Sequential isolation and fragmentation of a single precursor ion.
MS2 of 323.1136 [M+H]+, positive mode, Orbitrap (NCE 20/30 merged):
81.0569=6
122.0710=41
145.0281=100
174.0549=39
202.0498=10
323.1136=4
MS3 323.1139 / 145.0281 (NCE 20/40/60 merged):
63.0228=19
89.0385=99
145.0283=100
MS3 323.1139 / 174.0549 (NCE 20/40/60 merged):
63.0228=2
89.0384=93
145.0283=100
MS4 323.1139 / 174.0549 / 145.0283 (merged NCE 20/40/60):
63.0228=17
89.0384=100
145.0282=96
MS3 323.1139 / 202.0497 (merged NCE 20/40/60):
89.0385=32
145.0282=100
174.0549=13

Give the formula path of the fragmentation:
C17H15N4O3+, minus C8H10N4O gives C9H5O2+
C17H15N4O3+, minus C7H7N3O gives C10H8NO2+, minus CH3N gives C9H5O2+
Formula: C17H14N4O3
Smiles: Cn1cccc1-c1noc(CNC(=O)c2cc3ccccc3o2)n1
